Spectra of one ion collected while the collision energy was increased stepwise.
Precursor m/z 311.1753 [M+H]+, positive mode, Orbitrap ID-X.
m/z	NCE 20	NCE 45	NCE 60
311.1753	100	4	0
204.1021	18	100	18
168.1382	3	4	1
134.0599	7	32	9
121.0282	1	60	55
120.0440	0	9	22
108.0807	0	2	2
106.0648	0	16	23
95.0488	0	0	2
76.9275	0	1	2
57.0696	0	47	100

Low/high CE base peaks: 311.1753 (C19H23N2O2+) / 57.0696 (C4H9+).
- What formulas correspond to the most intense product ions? 204.1021 C12H14NO2+; 134.0599 C8H8NO+; 120.0440 C7H6NO+; 106.0648 C7H8N+; 57.0696 C4H9+
- Write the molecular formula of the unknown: C19H22N2O2
- Output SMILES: CN(C(=O)c1ccc(NC(=O)C(C)(C)C)cc1)c1ccccc1
